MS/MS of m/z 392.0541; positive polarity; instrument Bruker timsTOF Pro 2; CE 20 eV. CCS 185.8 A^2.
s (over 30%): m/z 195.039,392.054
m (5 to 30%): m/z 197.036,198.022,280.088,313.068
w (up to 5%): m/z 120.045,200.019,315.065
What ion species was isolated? [M+H]+. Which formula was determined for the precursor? C17H15FN3O3S2+. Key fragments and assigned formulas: 313.068 C16H12FN3OS+; 198.022 C8H8NO3S+; 195.039 C9H8FN2S+. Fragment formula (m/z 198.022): C8H8NO3S+. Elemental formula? C17H14FN3O3S2. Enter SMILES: c1c(F)cccc1-c1csc(NC(=O)c2ccccc2NS(C)(=O)=O)n1.
